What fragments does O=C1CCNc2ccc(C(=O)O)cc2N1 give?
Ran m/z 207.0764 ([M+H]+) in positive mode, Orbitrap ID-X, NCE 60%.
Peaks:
1) 43.0177, 33 [C2H3O+]
2) 53.0383, 6
3) 55.0176, 8 [C3H3O+]
4) 65.0383, 30
5) 77.0382, 13 [C6H5+]
6) 80.0491, 8
7) 92.0492, 30 [C6H6N+]
8) 93.0570, 28 [C6H7N+]
9) 94.0649, 100 [C6H8N+]
10) 95.0489, 69 [C6H7O+]
11) 105.0444, 16 [C6H5N2+]
12) 107.0601, 5 [C6H7N2+]
13) 110.0598, 16 [C6H8NO+]
14) 118.0523, 25 [C7H6N2+]
15) 119.0601, 27 [C7H7N2+]
16) 120.0442, 38 [C7H6NO+]
17) 121.0282, 5 [C7H5O2+]
18) 138.0549, 38 [C7H8NO2+]
19) 150.0422, 4 [C7H6N2O2+]
20) 165.0658, 15 [C8H9N2O2+]
